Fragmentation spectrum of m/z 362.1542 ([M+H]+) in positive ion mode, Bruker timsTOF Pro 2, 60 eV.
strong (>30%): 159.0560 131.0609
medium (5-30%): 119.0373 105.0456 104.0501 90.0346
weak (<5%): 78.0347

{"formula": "C18H23N3O3S", "groups": "amide; pyridine; imidazole", "name": "4-{3-methylimidazo[1,5-a]pyridine-1-carbonyl}-1lambda6-thia-4-azaspiro[5.5]undecane-1,1-dione", "smiles": "S1(=O)(=O)CCN(C(=O)c2nc(C)n3ccccc23)CC12CCCCC2"}
